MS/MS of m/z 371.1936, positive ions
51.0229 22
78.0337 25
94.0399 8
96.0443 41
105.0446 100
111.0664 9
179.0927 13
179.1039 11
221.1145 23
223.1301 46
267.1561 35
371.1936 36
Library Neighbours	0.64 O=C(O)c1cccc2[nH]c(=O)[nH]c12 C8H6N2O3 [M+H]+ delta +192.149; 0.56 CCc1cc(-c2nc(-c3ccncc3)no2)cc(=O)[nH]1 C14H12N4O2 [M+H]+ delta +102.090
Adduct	[M+H]+
Neutral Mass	370.1866
Formula	C17H22N8O2
Precursor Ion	C17H23N8O2+
Fragments	267.1561 C11H19N6O2+, 223.1301 C9H15N6O+, 105.0446 C6H5N2+
Rdbe	11
Groups	pyridine, morpholine
Smiles	C(=NNc1nc(N2CCOCC2)nc(N2CCOCC2)n1)c1ccccn1
Instrument	Orbitrap ID-X, MSn scans merged into one pseudo-MS2
Collision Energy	merged NCE 20/40/45/60
